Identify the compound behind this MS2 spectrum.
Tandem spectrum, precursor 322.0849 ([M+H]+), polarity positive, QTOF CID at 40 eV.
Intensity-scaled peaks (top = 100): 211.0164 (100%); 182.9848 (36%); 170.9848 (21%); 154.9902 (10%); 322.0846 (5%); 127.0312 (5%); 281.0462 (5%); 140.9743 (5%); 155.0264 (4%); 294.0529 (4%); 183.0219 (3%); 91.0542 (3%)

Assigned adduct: [M+H]+. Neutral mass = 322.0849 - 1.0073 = 321.0776 Da.
Formula: C16H16ClNO4, +2.6 ppm, RDBE 9 (one of 72 candidates at 10 ppm).
Here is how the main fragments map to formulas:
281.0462 C13H12ClNO4+, loss of C3H5
211.0164 C10H8ClO3+, loss of C6H9NO
182.9848 C8H4ClO3+, loss of C8H13NO
170.9848 C7H4ClO3+, loss of C9H13NO
154.9902 C7H4ClO2+, loss of C9H13NO2
140.9743 C6H2ClO2+, loss of C10H15NO2
127.0312 C7H8Cl+, loss of C9H9NO4
Matched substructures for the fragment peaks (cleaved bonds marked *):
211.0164 *C(=O)c1cc(Cl)c2c(c1)OCCCO2
The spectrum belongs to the C16H16ClNO4 compound C#CC1COCCN1C(=O)c1cc(Cl)c2c(c1)OCCCO2.
